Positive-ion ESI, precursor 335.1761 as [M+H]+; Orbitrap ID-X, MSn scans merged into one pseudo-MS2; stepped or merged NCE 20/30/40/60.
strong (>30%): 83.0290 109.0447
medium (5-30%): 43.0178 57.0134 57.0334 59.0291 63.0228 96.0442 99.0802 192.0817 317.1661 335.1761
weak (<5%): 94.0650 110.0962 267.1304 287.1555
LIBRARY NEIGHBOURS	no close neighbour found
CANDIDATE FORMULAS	C16H25F3N2S (-0.7 ppm), C15H28Cl2N4 (-0.8 ppm), C18H23FN2O3 (-1.3 ppm), C9H25F2N6O3P (-1.7 ppm), C13H23F5N2O2 (+2.6 ppm); 22 CHNOPSFCl formulas within 5 ppm
FORMULA	C18H23FN2O3
PRECURSOR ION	C18H24FN2O3+
SMILES	CC1(C(=O)NC2CCN(Cc3ccc(F)cc3)C2=O)CCCOC1
